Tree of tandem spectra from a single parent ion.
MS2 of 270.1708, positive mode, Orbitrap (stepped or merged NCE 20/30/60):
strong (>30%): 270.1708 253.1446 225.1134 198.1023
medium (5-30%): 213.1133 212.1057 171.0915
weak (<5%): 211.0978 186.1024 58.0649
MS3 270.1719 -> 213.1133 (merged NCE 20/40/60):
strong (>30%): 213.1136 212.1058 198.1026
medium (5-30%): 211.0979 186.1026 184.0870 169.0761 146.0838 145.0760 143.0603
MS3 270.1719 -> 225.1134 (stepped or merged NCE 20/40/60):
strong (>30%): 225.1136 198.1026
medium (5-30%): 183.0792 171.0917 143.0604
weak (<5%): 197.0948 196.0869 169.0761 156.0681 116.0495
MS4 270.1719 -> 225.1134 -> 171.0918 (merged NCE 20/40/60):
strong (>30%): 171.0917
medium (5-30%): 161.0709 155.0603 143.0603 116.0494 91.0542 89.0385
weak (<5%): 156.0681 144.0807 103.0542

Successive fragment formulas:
C15H20N5+ -(C3H7N)-> C12H13N4+
C15H20N5+ -(C2H7N)-> C13H13N4+ -(C2H2N2)-> C11H11N2+
Question: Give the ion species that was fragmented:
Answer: [M+H]+
Question: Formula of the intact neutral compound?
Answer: C15H19N5
Question: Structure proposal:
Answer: C(CN)CNc1nc2ccc(C)cc2n2c(C)cnc12
